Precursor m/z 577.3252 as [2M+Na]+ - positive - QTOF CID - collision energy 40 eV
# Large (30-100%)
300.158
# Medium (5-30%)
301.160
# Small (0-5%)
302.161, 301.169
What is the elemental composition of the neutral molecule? C16H23NO3
Product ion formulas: 300.158 C16H23NNaO3+
